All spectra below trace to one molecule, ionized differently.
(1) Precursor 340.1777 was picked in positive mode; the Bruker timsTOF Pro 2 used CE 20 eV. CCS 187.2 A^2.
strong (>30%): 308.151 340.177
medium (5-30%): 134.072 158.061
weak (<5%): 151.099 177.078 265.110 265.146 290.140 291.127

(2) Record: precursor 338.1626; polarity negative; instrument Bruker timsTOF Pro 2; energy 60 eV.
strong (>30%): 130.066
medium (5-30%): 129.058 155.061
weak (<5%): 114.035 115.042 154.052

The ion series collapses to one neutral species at 339.1704 from 340.1777 as [M+H]+, 339.1699 from 338.1626 as [M-H]-.
formula: C18H21N5O2
fragments: from the [M-H]- precursor, 155.061 C10H7N2-, 154.052 C10H6N2-, 130.066 C9H8N-, 129.058 C9H7N-
smiles: O(C)Cc1nc2n(n1)CC(NC(=O)c1c[nH]c3cc(C)ccc13)CC2
